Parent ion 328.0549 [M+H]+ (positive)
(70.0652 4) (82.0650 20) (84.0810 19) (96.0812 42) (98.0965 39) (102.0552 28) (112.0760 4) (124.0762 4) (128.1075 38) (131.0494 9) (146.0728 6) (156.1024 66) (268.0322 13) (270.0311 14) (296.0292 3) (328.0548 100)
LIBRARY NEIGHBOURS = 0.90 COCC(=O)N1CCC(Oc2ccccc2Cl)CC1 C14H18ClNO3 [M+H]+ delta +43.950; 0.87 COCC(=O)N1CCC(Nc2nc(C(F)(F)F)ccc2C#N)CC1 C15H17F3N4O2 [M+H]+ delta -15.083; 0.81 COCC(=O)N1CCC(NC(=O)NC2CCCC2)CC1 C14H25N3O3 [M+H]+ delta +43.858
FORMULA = C14H18BrNO3
FRAGMENTS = 156.1024 C8H14NO2+; 128.1075 C7H14NO+; 102.0552 C4H8NO2+; 98.0965 C6H12N+; 96.0812 C6H10N+
NAME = 1-[4-(3-bromophenoxy)piperidin-1-yl]-2-methoxyethan-1-one
SMILES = COCC(=O)N1CCC(Oc2cccc(Br)c2)CC1
INSTRUMENT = Bruker timsTOF Pro 2
COLLISION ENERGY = stepped 20/40/60 eV
CCS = 171.3
